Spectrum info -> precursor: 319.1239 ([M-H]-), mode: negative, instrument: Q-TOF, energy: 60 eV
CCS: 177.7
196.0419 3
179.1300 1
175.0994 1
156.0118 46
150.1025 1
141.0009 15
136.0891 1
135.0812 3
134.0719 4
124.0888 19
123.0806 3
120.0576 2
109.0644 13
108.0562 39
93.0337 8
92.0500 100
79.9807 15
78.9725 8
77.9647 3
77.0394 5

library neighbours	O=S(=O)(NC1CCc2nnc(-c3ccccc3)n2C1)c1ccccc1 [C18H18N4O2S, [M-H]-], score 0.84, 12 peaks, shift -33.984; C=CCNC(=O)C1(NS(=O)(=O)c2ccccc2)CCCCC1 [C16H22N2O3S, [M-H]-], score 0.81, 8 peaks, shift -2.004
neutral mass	320.1307
formula	C15H20N4O2S
rdbe	8
smiles	CC(C)c1nnc2n1CC(NS(=O)(=O)c1ccccc1)CC2
